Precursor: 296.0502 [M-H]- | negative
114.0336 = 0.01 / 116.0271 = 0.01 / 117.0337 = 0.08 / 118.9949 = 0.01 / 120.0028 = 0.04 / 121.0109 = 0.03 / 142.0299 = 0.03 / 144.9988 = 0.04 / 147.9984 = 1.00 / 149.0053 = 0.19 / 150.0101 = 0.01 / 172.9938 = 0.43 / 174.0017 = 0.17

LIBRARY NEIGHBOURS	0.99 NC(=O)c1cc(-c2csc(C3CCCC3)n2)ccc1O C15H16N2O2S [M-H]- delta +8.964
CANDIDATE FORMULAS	C9H10F3N3O5 (+0.7 ppm), C15H11N3O2S (+0.9 ppm), C20H8FNO (-5.1 ppm), C9H13ClF5NO2 (+6.7 ppm); 55 CHNOPSFCl formulas within 10 ppm
FORMULA	C15H11N3O2S
SMILES	NC(=O)c1cc(-c2csc(-c3cccnc3)n2)ccc1O
INSTRUMENT	Bruker timsTOF Pro 2
COLLISION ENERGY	60 eV
CCS	170.6
